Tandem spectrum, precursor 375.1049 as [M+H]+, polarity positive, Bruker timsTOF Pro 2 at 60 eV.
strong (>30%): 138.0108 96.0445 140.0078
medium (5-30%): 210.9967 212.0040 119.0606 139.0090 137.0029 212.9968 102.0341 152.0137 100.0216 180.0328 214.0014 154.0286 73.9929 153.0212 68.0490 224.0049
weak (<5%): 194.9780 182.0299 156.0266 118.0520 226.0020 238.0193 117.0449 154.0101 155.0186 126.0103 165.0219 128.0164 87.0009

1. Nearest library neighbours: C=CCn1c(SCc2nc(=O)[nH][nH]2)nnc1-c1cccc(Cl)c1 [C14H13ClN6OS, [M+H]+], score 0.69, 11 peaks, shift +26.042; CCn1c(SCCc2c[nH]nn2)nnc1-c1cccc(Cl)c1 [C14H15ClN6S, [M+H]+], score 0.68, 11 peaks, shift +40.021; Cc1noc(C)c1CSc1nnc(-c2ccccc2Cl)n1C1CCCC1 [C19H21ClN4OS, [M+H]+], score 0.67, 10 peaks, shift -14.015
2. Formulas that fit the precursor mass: C18H19ClN4OS (+2.2 ppm), C13H19N4O7P (-4.0 ppm), C12H19Cl2F3N6 (-6.4 ppm), C11H18N8O3S2 (+8.8 ppm); 150 CHNOPSFCl formulas within 10 ppm
3. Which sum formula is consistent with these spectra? C18H19ClN4OS
4. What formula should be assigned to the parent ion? C18H20ClN4OS+
5. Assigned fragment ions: 212.0040 C8H7ClN3S+; 119.0606 C7H7N2+; 96.0445 C5H6NO+
6. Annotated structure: Cc1cc(CSc2nnc(-c3ccccc3Cl)n2C2CCCC2)on1
